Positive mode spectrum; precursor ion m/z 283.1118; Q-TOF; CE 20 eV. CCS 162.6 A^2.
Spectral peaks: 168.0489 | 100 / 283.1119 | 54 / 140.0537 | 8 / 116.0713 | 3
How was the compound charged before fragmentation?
[M+H]+
Candidate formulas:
C13H18N2O3S (+2.5 ppm), C12H20ClFO4 (+3.9 ppm), C12H23ClO3S (-4.0 ppm), C12H21Cl2FN2 (-7.3 ppm); 30 CHNOPSFCl formulas within 10 ppm
Elemental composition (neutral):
C13H18N2O3S
Rings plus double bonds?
6
Can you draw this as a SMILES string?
Cc1nc(CCCC(=O)N2CCC(C(=O)O)C2)cs1
